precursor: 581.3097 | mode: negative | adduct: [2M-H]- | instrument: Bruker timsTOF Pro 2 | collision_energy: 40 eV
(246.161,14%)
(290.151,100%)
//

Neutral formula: C15H21N3O3
Elemental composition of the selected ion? C30H41N6O6-
SMILES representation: Cc1cc(C(=O)N2CCC(C(=O)O)C3CCCC32)n(C)n1
